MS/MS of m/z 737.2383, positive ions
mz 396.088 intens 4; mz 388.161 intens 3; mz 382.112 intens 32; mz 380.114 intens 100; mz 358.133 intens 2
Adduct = [2M+Na]+
Neutral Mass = 357.1244
Formula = C19H20ClN3O2
Rdbe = 11
Instrument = Bruker timsTOF Pro 2
Collision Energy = stepped 20/40/60 eV
Ccs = 257.2
